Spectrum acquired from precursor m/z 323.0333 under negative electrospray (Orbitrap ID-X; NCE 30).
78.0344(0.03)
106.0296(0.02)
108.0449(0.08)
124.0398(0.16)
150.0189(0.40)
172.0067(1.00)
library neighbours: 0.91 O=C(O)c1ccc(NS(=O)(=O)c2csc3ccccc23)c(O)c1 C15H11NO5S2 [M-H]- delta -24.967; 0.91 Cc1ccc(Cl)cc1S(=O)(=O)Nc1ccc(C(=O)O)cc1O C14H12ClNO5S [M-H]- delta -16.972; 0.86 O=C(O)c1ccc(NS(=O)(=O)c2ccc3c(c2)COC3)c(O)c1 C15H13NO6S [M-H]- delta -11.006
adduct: [M-H]-
formula: C13H12N2O6S
smiles: COc1cncc(S(=O)(=O)Nc2ccc(C(=O)O)cc2O)c1
